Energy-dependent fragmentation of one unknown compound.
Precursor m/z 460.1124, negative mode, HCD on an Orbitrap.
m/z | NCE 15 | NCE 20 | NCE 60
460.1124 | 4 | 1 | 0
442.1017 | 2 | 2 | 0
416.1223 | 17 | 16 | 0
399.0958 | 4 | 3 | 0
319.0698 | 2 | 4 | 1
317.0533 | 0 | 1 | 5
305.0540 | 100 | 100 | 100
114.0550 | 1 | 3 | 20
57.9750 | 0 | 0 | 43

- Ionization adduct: [M-H]-
- Which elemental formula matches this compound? C25H20FN3O3S
- Any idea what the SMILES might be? N#Cc1c(-c2ccc(F)cc2)cc(-c2ccccc2)nc1SCC(=O)N1CCCC1C(=O)O
